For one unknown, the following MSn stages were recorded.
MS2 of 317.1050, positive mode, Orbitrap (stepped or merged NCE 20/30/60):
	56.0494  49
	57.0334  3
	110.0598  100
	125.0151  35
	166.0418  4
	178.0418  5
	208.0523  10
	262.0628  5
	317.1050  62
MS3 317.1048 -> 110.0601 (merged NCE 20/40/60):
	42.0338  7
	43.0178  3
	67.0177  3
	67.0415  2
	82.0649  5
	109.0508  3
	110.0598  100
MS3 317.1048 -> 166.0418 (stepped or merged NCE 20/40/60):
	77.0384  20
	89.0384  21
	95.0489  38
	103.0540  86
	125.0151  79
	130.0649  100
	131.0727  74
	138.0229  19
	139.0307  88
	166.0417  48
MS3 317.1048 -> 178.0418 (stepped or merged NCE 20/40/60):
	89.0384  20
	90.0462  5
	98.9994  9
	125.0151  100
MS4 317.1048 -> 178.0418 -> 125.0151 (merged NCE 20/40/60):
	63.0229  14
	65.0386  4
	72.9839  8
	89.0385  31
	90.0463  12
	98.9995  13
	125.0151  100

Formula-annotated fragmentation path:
C17H18ClN2O2+ -(C11H10ClNO)-> C6H8NO+
C17H18ClN2O2+ -(C8H9NO2)-> C9H9ClN+
C17H18ClN2O2+ -(C7H9NO2)-> C10H9ClN+ -(C3H3N)-> C7H6Cl+
Q: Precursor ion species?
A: [M+H]+
Q: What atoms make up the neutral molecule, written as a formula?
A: C17H17ClN2O2
Q: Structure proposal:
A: Cc1cc(OC2CN(C(=O)Cc3ccc(Cl)cc3)C2)ccn1
